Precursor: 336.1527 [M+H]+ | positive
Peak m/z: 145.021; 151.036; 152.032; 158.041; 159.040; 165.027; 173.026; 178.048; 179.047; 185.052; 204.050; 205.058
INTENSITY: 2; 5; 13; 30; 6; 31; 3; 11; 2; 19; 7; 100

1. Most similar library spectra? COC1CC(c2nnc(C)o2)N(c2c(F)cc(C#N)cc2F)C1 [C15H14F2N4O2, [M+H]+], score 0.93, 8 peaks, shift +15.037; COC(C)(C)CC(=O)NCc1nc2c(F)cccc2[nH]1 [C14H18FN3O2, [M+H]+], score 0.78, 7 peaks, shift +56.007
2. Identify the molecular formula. C17H19F2N3O2
3. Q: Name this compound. 3,5-difluoro-4-[(2S,4S)-4-methoxy-2-(pyrrolidine-1-carbonyl)pyrrolidin-1-yl]benzonitrile
4. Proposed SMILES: COC1CC(C(=O)N2CCCC2)N(c2c(F)cc(C#N)cc2F)C1
5. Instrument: Bruker timsTOF Pro 2
6. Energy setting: 60 eV
7. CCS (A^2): 174.1
